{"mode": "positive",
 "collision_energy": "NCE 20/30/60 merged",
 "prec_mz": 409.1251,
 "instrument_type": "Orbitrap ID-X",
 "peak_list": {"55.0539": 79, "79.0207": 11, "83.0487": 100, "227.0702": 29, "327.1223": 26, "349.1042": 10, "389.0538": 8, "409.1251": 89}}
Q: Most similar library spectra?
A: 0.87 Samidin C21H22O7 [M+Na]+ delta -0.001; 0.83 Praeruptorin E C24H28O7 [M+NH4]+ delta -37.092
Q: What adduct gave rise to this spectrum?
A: [M+Na]+
Q: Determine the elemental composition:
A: C21H22O7
Q: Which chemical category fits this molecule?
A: Pyranocoumarins
Q: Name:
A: DL-Praeruptorin A
Q: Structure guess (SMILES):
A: CC1(C)Oc2ccc3ccc(=O)oc3c2C(OC(C)=O)C1OC(=O)C(C)=CC
Q: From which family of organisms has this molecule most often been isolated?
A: Apiaceae
